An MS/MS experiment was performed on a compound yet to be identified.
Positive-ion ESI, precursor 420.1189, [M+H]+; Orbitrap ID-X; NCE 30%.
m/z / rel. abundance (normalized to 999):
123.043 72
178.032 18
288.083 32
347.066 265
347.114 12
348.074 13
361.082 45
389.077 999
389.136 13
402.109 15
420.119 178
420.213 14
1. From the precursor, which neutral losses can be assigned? CH5N (methylamine) to 389.077
2. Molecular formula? C20H19F2N3O3S
3. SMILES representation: c1(OC)ccc(-c2cnc(SCC(=O)NC)n2-c2ccc(OC(F)F)cc2)cc1
